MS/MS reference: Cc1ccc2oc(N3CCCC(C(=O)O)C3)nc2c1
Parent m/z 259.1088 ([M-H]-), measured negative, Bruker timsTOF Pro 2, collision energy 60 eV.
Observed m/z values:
STRONG (>30%) | 145.0408 [C8H5N2O-] 146.0484 [C8H6N2O-]
MEDIUM (5-30%) | 93.0347 [C6H5O-] 117.0449 [C7H5N2-]
